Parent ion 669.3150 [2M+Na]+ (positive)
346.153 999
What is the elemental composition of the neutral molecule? C19H21N3O2. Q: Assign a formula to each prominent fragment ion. 346.153 C19H21N3NaO2+. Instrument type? Bruker timsTOF Pro 2. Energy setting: 20/40/60 eV combined. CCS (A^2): 248.3.
